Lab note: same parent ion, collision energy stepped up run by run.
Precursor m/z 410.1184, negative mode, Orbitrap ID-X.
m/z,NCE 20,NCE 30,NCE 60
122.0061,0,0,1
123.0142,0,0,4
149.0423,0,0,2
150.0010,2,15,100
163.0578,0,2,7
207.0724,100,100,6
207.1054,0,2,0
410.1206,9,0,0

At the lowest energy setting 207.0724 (C11H13NOS-) is the base peak; at the highest, 150.0010 (C7H4NOS-) is.
1. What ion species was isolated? [M-H]-
2. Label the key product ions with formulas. 207.0724 C11H13NOS-, 150.0010 C7H4NOS-
3. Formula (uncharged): C21H21N3O4S
4. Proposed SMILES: CCCCC(=O)Nc1ccc(SCc2nnc(-c3ccc4c(c3)OCO4)o2)cc1
5. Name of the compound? N-[4-({[5-(2H-1,3-BENZODIOXOL-5-YL)-1,3,4-OXADIAZOL-2-YL]METHYL}SULFANYL)PHENYL]PENTANAMIDE
